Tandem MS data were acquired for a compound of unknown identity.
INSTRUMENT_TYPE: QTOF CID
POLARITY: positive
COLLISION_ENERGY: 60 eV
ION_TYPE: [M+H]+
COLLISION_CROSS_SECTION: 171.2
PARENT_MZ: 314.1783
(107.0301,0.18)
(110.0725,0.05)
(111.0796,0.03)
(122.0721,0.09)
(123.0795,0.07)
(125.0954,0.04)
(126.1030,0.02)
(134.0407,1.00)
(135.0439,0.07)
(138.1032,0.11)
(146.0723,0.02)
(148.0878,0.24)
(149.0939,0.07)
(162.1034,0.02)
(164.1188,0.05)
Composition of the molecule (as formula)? C17H20FN5. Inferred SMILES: CC(C)c1nc2n(n1)CC(NCc1cc(C#N)ccc1F)CC2.
